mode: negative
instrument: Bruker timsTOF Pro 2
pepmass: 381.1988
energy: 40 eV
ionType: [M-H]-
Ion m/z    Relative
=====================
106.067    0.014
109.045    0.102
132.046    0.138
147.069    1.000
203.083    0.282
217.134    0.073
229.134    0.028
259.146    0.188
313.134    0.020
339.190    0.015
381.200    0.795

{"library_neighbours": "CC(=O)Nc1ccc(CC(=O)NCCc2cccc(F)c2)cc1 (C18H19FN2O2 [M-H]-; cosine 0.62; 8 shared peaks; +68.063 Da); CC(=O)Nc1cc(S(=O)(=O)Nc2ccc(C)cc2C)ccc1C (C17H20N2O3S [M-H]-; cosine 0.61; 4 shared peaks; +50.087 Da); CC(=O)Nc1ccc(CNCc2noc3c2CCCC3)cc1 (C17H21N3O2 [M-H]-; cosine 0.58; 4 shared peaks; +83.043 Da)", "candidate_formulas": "C23H27FN2O2 (+1.1 ppm), C15H28F2N4O5 (+8.6 ppm), C21H35O2PS (-9.1 ppm); 57 CHNOPSFCl formulas within 10 ppm", "formula": "C23H27FN2O2", "smiles": "CC(=O)Nc1ccc(CC(=O)N(CCc2ccc(F)cc2)C2CCCC2)cc1"}
